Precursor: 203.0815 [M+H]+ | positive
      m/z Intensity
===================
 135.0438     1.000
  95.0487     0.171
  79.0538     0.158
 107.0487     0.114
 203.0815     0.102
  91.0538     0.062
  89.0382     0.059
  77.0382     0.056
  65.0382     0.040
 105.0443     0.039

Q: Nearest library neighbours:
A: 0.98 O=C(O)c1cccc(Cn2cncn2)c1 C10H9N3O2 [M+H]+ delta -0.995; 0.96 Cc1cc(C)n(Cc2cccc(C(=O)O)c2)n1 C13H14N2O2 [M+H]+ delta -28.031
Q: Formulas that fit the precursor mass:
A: C11H10N2O2 (0.0 ppm), C8H14ClF3 (+3.0 ppm), C6H11ClN6 (+4.2 ppm), C6H13F3N2S (-4.6 ppm)
Q: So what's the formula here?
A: C11H10N2O2
Q: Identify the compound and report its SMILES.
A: O=C(O)c1cccc(Cn2cccn2)c1
Q: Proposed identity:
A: 3-(1H-pyrazol-1-ylmethyl)benzoic acid
Q: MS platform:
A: Orbitrap ID-X
Q: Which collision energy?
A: stepped or merged NCE 20/30/60
